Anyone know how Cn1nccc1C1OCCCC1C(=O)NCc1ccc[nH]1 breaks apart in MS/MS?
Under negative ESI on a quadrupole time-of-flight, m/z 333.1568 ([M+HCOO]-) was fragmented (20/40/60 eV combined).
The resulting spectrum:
135.093 8 C8H11N2-
178.099 5 C9H12N3O-
208.109 100 C10H14N3O2-
287.151 22 C15H19N4O2-
Ion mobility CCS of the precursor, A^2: 175.6
